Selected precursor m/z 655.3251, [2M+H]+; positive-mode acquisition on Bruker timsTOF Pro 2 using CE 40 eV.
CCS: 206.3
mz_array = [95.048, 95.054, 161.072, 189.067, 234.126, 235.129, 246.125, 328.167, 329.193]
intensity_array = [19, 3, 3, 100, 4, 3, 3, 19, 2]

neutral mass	327.1583
formula	C18H21N3O3
fragments	328.167 C18H22N3O3+; 189.067 C10H9N2O2+; 95.048 C6H7O+
groups	amide, benzene ring, furan, imidazole
smiles	CCN(Cc1occc1C)C(=O)c1ccc2c(c1)[nH]c(=O)n2CC
name	N,1-diethyl-N-[(3-methylfuran-2-yl)methyl]-2-oxo-2,3-dihydro-1H-1,3-benzodiazole-5-carboxamide
